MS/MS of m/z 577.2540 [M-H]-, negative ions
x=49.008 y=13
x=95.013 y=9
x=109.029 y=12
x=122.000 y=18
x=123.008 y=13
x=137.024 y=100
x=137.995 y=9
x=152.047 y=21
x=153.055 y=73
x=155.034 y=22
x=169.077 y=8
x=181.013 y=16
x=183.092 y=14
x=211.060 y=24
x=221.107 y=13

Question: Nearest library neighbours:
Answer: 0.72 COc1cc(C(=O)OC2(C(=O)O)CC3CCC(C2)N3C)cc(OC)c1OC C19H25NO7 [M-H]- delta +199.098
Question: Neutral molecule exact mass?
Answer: 578.2628
Question: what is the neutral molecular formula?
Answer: C32H38N2O8
Question: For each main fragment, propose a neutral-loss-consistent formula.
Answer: 211.060 C10H11O5-, 183.092 C12H11N2-, 155.034 C7H7O4-, 153.055 C8H9O3-, 152.047 C8H8O3-
Question: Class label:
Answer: Alkaloids and derivatives > Yohimbine alkaloids
Question: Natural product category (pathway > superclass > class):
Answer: Alkaloids; Tryptophan alkaloids
Question: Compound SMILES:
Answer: COC(=O)C1C2CC3c4[nH]c5ccccc5c4CCN3CC2CC(OC(=O)c2cc(OC)c(OC)c(OC)c2)C1OC
Question: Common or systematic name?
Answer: Deserpidine
Question: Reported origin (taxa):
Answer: Rauvolfia tetraphylla, Rauvolfia serpentina
Question: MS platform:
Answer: Orbitrap ID-X
Question: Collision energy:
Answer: NCE 60
